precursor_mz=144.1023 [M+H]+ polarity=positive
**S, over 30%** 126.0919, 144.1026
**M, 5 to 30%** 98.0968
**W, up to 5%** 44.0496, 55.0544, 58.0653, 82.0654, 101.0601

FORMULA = C7H13NO2
PRECURSOR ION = C7H14NO2+
FRAGMENTS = 126.0919 C7H12NO+; 101.0601 C5H9O2+; 98.0968 C6H12N+; 55.0544 C4H7+
GROUPS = carboxylic acid; secondary amine; piperidine
SMILES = O=C(O)C1CCCNC1C
INSTRUMENT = Orbitrap ID-X
COLLISION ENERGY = NCE 20%
